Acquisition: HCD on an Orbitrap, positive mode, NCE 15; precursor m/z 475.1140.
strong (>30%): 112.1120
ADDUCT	[M+H]+
FORMULA	C22H24BrFN4O2
FRAGMENTS	112.1120 C7H14N+
SMILES	COc1cc2c(Nc3ccc(Br)cc3F)ncnc2cc1OCC1CCN(C)CC1
NAME	Vandetanib
